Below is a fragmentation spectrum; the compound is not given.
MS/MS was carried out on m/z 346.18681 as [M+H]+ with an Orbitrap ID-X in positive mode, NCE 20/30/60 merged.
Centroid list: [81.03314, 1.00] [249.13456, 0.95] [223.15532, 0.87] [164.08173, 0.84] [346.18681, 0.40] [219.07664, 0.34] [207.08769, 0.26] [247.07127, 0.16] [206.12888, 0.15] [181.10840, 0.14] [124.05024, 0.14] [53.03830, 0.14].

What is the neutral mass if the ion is [M+H]+? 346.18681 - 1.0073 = 345.1795 Da.
Neutral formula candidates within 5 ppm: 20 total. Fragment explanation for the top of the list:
C12H24ClN9O +0.9 ppm, 90%
C11H24N9O2P +1.4 ppm, 90%
C17H23N5O3 -1.6 ppm, 97%
C14H24FN5O4 -4.9 ppm, 73%
Fragment-based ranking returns C17H23N5O3; error = -1.6 ppm, RDBE = 9.
Assigned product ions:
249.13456 C12H17N4O2+, loss of C5H7NO
223.15532 C11H19N4O+, loss of C6H5NO2
207.08769 C9H11N4O2+, loss of C8H13NO
164.08173 C8H10N3O+, loss of C9H14N2O2
81.03314 C5H5O+, loss of C12H19N5O2
Which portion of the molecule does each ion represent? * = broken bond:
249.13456 *C(=O)NC1CCN(c2nccnc2OCCC)C1
223.15532 *NC1CCN(c2nccnc2OCCC)C1
207.08769 *Oc1nccnc1N1CCC(NC(*)=O)C1
81.03314 *Cc1ccco1
The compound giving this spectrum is 1-[(FURAN-2-YL)METHYL]-3-[1-(3-PROPOXYPYRAZIN-2-YL)PYRROLIDIN-3-YL]UREA, C17H23N5O3, SMILES CCCOc1nccnc1N1CCC(NC(=O)NCc2ccco2)C1.
